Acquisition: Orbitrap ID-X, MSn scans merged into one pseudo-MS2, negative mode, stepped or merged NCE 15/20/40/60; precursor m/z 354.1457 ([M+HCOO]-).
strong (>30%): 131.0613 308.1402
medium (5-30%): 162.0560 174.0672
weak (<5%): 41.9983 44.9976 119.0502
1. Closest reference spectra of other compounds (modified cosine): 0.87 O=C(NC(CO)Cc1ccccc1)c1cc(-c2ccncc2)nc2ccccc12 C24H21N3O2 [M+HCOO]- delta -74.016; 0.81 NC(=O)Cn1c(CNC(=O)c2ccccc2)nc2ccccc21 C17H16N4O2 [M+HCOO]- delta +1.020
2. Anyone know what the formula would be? C18H19N3O2
3. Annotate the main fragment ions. 308.1402 C18H18N3O2-, 174.0672 C9H8N3O-, 162.0560 C9H8NO2-, 131.0613 C8H7N2-, 41.9983 CNO-
4. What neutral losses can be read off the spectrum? CH2O2 (formic acid from the adduct) to 308.1402
5. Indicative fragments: 41.9983 = cyanate
6. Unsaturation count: 11
7. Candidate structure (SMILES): COc1cccc(CCNC(=O)Nc2c[nH]c3ccccc23)c1
